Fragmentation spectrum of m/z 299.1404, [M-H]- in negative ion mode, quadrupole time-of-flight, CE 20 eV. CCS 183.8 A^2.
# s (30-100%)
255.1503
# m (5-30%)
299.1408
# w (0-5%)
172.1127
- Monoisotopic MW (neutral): 300.1474
- Chemical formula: C17H20N2O3
- Any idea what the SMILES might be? Cc1ccc(C)c(C2CCCN2Cc2nc(C(=O)O)co2)c1
